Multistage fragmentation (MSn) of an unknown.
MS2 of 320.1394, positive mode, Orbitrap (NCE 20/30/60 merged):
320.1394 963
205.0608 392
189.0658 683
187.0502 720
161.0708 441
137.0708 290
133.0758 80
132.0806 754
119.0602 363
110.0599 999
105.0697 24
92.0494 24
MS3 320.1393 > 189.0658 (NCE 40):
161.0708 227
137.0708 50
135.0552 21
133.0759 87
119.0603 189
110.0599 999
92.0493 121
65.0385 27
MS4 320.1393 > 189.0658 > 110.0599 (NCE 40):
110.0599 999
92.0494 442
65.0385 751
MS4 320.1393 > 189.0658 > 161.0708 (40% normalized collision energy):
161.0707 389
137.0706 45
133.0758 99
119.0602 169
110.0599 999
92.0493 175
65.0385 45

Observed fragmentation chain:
C19H18N3O2+ -(C9H9N)-> C10H9N2O2+ -(CO)-> C9H9N2O+
Adduct: [M+H]+. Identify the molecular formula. C19H17N3O2. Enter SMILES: Cc1ccc2ncc(C(=O)N3CCc4ccccc4C3)c(=O)n2c1.
